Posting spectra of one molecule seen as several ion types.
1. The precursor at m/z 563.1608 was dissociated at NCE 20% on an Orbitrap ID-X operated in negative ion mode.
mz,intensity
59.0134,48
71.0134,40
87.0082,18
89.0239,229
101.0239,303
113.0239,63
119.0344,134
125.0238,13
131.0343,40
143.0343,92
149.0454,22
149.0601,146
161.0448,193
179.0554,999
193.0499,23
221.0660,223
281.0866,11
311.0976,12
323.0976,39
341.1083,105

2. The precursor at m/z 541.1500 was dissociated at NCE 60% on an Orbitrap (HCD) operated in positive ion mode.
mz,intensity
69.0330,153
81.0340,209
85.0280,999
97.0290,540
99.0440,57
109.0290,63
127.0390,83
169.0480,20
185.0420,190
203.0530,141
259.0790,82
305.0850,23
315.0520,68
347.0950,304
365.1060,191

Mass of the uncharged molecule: 518.1626 from 563.1608 as [M+HCOO]-, 518.1608 from 541.1500 as [M+Na]+.
FORMULA	C22H30O14
FRAGMENTS	from the [M+HCOO]- precursor, 221.0660 C8H13O7-; 179.0554 C6H11O6-; 161.0448 C6H9O5-; 101.0239 C4H5O3-; 89.0239 C3H5O3-
CLASS	Organic oxygen compounds / Organooxygen compounds
NP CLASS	Terpenoids / Monoterpenoids
SMILES	OC1C(O)C(CO)OC(OCC2OC(OC3OC=C4C(=O)OCC=C4C3C=C)C(O)C(O)C2O)C1O
NAME	6'-O-beta-D-Glucosylgentiopicroside
MAIN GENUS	Gentiana
